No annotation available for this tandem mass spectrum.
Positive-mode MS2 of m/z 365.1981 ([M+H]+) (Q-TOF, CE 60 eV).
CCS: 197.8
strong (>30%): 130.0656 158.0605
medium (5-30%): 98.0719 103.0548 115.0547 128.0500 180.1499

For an [M+H]+ ion, the uncharged species has mass 365.1981 - 1.0073 = 364.1908 Da.
My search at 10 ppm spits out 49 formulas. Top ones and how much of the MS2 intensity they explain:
C18H25FN4O3 -0.7 ppm, 100%
C21H24N4O2 +2.5 ppm, 100%
C14H21FN10O +6.7 ppm, 100%
C18H28N4O2S -6.8 ppm, 100%
Coverage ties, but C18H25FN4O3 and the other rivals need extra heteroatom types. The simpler C21H24N4O2 is right (+2.5 ppm; RDBE 12).
MS2 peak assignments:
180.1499 C10H18N3+, loss of C11H7NO2
158.0605 C10H8NO+, loss of C11H17N3O
130.0656 C9H8N+, loss of C12H17N3O2
128.0500 C9H6N+, loss of C12H19N3O2
98.0719 C4H8N3+, loss of C17H17NO2
These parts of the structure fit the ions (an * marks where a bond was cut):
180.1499 *Nc1cc(C2CCCCC2)nn1C
158.0605 *Cc1cc2ccccc2[nH]c1=O
98.0719 *Nc1cc(*)nn1C
The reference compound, Cn1nc(C2CCCCC2)cc1NC(=O)Cc1cc2ccccc2[nH]c1=O, has the formula C21H24N4O2.
